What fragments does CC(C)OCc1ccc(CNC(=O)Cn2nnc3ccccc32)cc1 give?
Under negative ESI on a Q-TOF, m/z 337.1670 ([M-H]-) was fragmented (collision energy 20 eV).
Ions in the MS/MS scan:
77.0404:20
104.0509:44
116.0508:15
118.0417:24
132.0556:7
204.1029:21
337.1668:100
